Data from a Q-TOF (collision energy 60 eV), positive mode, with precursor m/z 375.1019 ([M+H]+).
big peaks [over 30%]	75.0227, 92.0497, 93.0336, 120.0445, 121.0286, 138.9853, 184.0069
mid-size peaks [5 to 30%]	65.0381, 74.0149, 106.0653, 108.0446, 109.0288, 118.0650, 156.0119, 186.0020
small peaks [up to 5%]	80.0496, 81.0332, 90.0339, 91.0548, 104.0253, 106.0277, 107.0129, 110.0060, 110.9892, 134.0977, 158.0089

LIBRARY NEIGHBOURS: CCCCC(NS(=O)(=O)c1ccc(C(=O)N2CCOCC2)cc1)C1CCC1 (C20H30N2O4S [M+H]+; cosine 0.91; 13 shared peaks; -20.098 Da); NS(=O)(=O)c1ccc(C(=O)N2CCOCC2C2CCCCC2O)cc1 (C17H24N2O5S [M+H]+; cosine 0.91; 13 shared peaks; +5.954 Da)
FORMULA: C18H18N2O5S
PRECURSOR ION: C18H19N2O5S+
SMILES: NS(=O)(=O)c1ccc(C(=O)OCC(=O)N2CCCc3ccccc32)cc1
